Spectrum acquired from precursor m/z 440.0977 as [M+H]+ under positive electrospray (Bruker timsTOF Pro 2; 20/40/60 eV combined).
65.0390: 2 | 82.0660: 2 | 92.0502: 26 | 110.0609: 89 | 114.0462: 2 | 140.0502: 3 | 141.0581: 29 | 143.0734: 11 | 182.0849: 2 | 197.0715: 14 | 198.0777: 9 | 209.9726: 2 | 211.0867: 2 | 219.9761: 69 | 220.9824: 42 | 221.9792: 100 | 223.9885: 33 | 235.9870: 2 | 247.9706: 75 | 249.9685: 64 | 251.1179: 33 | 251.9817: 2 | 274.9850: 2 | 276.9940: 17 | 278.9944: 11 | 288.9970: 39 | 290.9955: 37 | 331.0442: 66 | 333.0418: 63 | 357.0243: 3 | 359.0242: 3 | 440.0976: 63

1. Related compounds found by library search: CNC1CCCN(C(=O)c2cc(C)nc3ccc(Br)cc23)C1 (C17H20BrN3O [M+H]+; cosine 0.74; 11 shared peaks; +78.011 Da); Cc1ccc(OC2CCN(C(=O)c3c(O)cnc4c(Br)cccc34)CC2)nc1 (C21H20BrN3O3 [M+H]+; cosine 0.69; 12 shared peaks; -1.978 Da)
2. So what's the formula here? C22H22BrN3O2
3. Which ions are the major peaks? 331.0442 C16H16BrN2O+; 247.9706 C11H7BrNO+; 221.9792 C9H7BrN2+; 219.9761 C10H7BrN+; 110.0609 C6H8NO+
4. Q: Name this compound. 6-bromo-2-methyl-4-{4-[(5-methylpyridin-2-yl)oxy]piperidine-1-carbonyl}quinoline
5. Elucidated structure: c1(C)cc(C(=O)N2CCC(Oc3ccc(C)cn3)CC2)c2cc(Br)ccc2n1
